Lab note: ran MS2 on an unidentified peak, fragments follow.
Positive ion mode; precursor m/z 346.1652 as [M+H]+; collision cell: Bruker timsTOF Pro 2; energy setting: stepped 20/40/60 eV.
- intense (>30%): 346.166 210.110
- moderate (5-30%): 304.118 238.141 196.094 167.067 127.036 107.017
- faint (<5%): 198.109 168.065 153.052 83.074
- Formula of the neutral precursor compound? C17H25F2NO2S
- Common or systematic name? 3-(2,5-difluorophenyl)-1-[3-(propane-2-sulfonyl)propyl]piperidine
- In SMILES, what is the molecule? CC(C)S(=O)(=O)CCCN1CCCC(c2cc(F)ccc2F)C1
